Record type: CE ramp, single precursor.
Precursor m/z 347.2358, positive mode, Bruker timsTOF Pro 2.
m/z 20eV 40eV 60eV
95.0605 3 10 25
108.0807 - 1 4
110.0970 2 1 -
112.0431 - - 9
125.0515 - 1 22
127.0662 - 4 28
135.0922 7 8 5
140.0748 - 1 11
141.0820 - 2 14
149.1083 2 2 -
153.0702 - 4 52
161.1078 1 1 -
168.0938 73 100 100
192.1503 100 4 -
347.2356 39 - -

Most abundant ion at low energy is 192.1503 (C11H18N3+); at high energy it is 168.0938 (C8H11FN3+).
1. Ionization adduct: [M+H]+
2. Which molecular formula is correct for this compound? C18H27FN6
3. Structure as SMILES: CCc1ncnc(N(C)CC2CCCN(C)C2c2cnn(C)c2)c1F
